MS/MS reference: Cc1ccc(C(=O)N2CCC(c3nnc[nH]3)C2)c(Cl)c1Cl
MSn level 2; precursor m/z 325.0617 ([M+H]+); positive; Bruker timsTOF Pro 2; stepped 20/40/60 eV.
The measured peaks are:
+++ (> 30 %) at m/z 186.9721 [C8H5Cl2O+], 158.9771 [C7H5Cl2+], 325.0611 [C14H15Cl2N4O+].
++ (5–30 %) at m/z 123.0009 [C7H4Cl+].
+ (≤ 5 %) at m/z 89.0399 [C7H5+], 99.0015.
